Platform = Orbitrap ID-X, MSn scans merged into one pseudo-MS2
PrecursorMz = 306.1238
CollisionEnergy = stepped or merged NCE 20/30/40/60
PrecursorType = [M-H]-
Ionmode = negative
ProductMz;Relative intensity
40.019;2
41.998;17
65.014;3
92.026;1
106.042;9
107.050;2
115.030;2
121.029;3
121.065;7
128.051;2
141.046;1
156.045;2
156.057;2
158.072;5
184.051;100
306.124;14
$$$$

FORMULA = C18H17N3O2
DIAGNOSTIC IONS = 41.998 = cyanate
SMILES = COc1cccc(CC(=O)Nc2ccc(-c3ccn[nH]3)cc2)c1
NAME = 2-(3-methoxyphenyl)-N-[4-(1H-pyrazol-3-yl)phenyl]acetamide
